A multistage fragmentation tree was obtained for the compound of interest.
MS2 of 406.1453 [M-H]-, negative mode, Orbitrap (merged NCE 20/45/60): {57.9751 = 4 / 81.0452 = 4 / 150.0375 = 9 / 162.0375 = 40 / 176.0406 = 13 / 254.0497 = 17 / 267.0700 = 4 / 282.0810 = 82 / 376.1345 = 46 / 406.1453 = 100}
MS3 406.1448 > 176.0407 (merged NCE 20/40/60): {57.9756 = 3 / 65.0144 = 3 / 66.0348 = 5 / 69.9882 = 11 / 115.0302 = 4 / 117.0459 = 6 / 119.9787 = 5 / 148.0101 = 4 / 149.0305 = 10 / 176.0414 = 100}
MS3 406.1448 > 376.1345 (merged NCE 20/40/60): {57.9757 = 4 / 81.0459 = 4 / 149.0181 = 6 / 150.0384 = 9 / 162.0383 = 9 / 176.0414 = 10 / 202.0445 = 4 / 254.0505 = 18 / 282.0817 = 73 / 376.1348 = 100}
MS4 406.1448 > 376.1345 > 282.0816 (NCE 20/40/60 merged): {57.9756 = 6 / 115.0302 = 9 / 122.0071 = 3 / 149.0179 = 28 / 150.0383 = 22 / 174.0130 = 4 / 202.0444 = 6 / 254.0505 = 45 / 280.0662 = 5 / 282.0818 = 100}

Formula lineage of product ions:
C20H20N7OS- -(CH2O)-> C19H18N7S- -(C5H6N2)-> C14H12N5S-
Question: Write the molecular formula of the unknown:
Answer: C20H21N7OS
Question: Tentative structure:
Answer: Cn1cc(C(CO)Nc2nc(-c3cnccn3)nc3sc4c(c23)CCCC4)cn1
